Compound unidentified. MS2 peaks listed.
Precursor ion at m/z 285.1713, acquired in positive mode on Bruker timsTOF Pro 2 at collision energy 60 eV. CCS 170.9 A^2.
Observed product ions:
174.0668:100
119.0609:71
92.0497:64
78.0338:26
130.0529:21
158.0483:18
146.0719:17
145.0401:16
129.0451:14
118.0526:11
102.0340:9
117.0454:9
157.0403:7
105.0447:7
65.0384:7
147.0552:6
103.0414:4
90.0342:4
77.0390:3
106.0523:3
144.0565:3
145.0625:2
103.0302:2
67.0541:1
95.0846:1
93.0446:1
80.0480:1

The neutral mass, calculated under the [M+H]+ assumption, is 285.1713 - 1.0073 = 284.1640 Da.
The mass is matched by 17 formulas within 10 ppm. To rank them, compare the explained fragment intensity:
C16H20N4O +1.1 ppm, 100%
C9H17FN10 +6.5 ppm, 86%
C14H25N2O2P -4.7 ppm, 75%
C9H17FN10 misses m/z 158.0483; C16H20N4O gets it as C9H6N2O+.
With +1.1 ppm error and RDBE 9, C16H20N4O fits the fragments better than the alternatives.
Candidate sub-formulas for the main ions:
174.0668 C9H8N3O+, loss of C7H13N
158.0483 C9H6N2O+, loss of C7H15N2
146.0719 C8H8N3+, loss of C8H13NO
145.0401 C8H5N2O+, loss of C8H16N2
130.0529 C8H6N2+, loss of C8H15N2O
129.0451 C8H5N2+, loss of C8H16N2O
119.0609 C7H7N2+, loss of C9H14N2O
118.0526 C7H6N2+, loss of C9H15N2O
92.0497 C6H6N+, loss of C10H15N3O
Matched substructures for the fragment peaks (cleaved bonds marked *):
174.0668 *C(=O)c1cn2cc(CN)ccc2n1
158.0483 *Cc1ccc2nc(C(*)=O)cn2c1
146.0719 *c1cn2cc(CN)ccc2n1
145.0401 *C(=O)c1cn2cc(*)ccc2n1
Hit: 1-(2-{2-azabicyclo[2.2.2]octane-2-carbonyl}imidazo[1,2-a]pyridin-6-yl)methanamine, C16H20N4O, NCc1ccc2nc(C(=O)N3CC4CCC3CC4)cn2c1
